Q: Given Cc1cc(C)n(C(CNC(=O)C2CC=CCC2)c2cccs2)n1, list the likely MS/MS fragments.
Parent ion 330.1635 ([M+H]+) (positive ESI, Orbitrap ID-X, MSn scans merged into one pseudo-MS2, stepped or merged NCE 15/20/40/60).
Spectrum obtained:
> 65.038[0.05]
> 67.042[0.02]
> 79.054[0.07]
> 81.070[0.81]
> 82.065[0.03]
> 93.057[0.06]
> 97.011[0.07]
> 97.076[0.02]
> 99.026[0.08]
> 109.065[0.13]
> 126.037[0.68]
> 234.095[1.00]
> 330.163[0.08]
